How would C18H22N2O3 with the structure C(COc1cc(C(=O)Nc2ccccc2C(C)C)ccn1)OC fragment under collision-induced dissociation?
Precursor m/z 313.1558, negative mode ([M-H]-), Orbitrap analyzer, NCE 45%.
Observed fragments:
big peaks, 30-100% | 93.0213 [C5H3NO-],94.0291 [C5H4NO-]
mid-size peaks, 5-30% | 41.9980 [CNO-],92.0499 [C6H6N-],96.0083,109.0162,160.0760 [C10H10NO-],313.1545 [C18H21N2O3-]
